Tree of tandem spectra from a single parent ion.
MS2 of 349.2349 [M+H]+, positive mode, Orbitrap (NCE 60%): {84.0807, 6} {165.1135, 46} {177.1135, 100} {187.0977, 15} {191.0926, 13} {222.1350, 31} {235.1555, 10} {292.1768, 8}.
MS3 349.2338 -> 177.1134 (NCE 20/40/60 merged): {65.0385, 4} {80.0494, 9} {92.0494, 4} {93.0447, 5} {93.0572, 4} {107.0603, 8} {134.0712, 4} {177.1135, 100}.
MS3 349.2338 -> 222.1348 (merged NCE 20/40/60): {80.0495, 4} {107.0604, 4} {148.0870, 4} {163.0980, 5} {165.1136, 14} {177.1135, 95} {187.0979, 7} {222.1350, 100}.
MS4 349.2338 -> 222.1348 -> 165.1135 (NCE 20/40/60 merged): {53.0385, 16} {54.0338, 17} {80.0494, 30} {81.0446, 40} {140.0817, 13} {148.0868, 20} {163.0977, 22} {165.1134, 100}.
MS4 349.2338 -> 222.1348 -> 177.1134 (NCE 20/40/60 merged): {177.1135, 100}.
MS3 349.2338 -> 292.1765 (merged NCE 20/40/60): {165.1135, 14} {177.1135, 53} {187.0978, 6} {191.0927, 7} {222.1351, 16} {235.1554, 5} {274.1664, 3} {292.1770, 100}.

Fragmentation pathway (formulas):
C17H29N6O2+ -(C8H16N2O2)-> C9H13N4+
C17H29N6O2+ -(C7H13NO)-> C10H16N5O+ -(C2H3NO)-> C8H13N4+
C17H29N6O2+ -(C7H13NO)-> C10H16N5O+ -(CH3NO)-> C9H13N4+
C17H29N6O2+ -(C3H7N)-> C14H22N5O2+
Q: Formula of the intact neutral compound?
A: C17H28N6O2
Q: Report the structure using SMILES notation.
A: CCCC(=O)NCC(=O)Nc1c(C)nc(N2CCN(C)CC2)nc1C
